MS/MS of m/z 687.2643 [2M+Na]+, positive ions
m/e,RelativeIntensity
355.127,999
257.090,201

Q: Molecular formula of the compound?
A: C17H20N2O5
Q: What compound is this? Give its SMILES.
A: N(C(=O)OCC1CC1)C1CCc2cc(C(=O)OC)ccc2NC1=O
Q: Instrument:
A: Bruker timsTOF Pro 2
Q: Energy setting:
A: 40 eV
Q: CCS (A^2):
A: 273.9
